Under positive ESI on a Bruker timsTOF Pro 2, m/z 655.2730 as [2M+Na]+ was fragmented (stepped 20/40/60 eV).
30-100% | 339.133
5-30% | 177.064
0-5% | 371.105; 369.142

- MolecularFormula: C17H20N2O4
- Annotated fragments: 339.133 C17H20N2NaO4+, 177.064 C7H10N2NaO2+
- Identify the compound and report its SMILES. Cc1ccc(C(CC(=O)O)NC(=O)c2ncoc2C(C)C)cc1
- Any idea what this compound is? 3-(4-methylphenyl)-3-{[5-(propan-2-yl)-1,3-oxazol-4-yl]formamido}propanoic acid
